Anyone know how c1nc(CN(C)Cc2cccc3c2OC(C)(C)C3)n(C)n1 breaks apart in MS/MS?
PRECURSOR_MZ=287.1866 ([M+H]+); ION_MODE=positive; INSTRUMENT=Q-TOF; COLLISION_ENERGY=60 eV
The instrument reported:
161.096; 8 (C11H13O+) | 146.073; 3 | 145.065; 2 (C10H9O+) | 133.066; 3 (C9H9O+) | 131.049; 3 (C9H7O+) | 128.062; 7 (C10H8+) | 119.050; 41 (C8H7O+) | 117.070; 4 (C9H9+) | 115.055; 4 (C9H7+) | 105.070; 20 (C8H9+) | 103.055; 5 (C8H7+) | 91.054; 100 (C7H7+) | 79.054; 6 (C6H7+) | 77.039; 7 (C6H5+) | 65.039; 7 (C5H5+)
Collision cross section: 166.8
